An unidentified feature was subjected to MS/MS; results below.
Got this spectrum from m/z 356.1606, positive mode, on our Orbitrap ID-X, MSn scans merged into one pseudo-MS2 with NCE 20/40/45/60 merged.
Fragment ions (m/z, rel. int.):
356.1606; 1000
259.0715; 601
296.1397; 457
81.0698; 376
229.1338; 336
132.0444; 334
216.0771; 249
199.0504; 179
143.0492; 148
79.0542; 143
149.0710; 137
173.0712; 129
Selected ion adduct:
[M+H]+
Monoisotopic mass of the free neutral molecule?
355.1532
Formula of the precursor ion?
C19H22N3O4+
Can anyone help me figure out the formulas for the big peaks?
296.1397 C17H18N3O2+; 259.0715 C13H11N2O4+; 216.0771 C11H10N3O2+; 199.0504 C11H7N2O2+; 81.0698 C6H9+
Propose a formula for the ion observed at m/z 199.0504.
C11H7N2O2+
What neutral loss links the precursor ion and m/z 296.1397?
C2H4O2
Give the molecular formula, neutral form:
C19H21N3O4
Equivalents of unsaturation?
11
What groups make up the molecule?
ester; amide; methoxy; benzene ring; pyrrolidine; pyrazole
Please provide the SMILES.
COC(=O)Cc1cc(=O)n(-c2ccc(C(=O)N3C4CCC3CC4)cc2)[nH]1
